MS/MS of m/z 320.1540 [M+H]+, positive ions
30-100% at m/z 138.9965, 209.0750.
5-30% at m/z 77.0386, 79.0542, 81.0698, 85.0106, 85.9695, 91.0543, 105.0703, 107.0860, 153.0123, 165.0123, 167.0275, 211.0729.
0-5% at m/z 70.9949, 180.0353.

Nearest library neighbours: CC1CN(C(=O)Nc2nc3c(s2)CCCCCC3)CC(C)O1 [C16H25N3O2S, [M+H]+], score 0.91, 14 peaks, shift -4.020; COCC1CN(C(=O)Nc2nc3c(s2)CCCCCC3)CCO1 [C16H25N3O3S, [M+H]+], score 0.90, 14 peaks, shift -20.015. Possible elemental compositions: C15H21N5OS (+0.1 ppm), C9H23F2N5O3S (-7.0 ppm), C11H23F2NO7 (+7.7 ppm); 32 CHNOPSFCl formulas within 10 ppm. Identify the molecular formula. C15H21N5OS. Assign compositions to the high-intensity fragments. 209.0750 C10H13N2OS+; 153.0123 C6H5N2OS+; 138.9965 C5H3N2OS+. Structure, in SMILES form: O=C(NCCn1cccn1)Nc1nc2c(s1)CCCCCC2. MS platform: Bruker timsTOF Pro 2. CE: 60 eV. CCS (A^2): 175.1.
